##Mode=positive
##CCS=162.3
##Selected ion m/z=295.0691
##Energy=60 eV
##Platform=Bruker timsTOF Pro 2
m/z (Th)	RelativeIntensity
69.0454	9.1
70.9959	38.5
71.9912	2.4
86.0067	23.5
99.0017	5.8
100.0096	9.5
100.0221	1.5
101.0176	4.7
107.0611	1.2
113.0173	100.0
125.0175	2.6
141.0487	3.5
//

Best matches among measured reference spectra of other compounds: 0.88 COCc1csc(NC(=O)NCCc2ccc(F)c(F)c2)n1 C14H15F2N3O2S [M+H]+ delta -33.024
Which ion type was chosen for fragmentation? [M+H]+
What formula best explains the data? C12H14N4OS2
Which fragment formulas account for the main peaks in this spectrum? 113.0173 C4H5N2S+; 100.0096 C3H4N2S+; 86.0067 C3H4NS+
Please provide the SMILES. CC(=O)Nc1nc(CSc2nccn2C2CC2)cs1
Compound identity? N-(4-{[(1-cyclopropyl-1H-imidazol-2-yl)sulfanyl]methyl}-1,3-thiazol-2-yl)acetamide
